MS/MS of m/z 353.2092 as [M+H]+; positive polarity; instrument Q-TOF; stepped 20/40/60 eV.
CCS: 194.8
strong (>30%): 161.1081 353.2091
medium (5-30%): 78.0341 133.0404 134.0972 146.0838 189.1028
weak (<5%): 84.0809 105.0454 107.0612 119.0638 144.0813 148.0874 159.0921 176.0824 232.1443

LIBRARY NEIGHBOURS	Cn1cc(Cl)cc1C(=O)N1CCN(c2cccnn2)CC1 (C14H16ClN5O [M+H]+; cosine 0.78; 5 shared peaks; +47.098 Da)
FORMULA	C19H24N6O
GROUPS	amide; pyridine; piperazine; pyrrolidine
SMILES	CC1CCN(c2cc(C(=O)N3CCN(c4cnccn4)CC3)ccn2)C1
